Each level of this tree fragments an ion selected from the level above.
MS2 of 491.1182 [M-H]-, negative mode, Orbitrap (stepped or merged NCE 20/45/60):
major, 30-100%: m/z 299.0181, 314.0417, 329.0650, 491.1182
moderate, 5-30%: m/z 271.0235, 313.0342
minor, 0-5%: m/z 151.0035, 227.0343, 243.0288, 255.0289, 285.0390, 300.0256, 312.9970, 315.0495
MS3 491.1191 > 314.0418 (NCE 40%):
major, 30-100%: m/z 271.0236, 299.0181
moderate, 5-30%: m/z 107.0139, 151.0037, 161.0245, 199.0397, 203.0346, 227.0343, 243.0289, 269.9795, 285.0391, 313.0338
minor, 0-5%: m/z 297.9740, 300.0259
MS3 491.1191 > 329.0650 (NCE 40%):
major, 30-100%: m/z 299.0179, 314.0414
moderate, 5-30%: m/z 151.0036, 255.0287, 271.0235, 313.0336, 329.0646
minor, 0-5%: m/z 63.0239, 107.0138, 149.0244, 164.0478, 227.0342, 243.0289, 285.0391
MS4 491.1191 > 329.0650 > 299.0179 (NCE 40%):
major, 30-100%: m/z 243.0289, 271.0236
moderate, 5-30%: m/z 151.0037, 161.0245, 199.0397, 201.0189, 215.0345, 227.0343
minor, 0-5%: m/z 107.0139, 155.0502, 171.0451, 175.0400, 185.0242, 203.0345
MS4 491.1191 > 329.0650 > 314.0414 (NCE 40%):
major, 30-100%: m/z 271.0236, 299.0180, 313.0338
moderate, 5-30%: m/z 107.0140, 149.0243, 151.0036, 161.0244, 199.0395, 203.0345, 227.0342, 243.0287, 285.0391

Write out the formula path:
C23H23O12- -(C7H13O5)-> C16H10O7-
C23H23O12- -(C6H10O5)-> C17H13O7- -(C2H6)-> C15H7O7-
C23H23O12- -(C6H10O5)-> C17H13O7- -(CH3)-> C16H10O7-
{"formula": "C23H24O12", "class": "Flavonoid glycosides", "name": "Tricin 5-glucoside", "smiles": "c1(OC)cc(-c2cc(=O)c3c(OC4OC(CO)C(O)C(O)C4O)cc(O)cc3o2)cc(OC)c1O"}
